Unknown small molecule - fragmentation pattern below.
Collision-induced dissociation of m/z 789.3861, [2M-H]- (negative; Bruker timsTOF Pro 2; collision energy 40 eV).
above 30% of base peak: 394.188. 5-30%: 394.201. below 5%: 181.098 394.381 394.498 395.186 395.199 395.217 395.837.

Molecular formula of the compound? C21H25N5O3. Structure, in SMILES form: Cc1nn(-c2ccccc2)c(C)c1NC(=O)CN1C(=O)NC2(CCCCC2)C1=O.
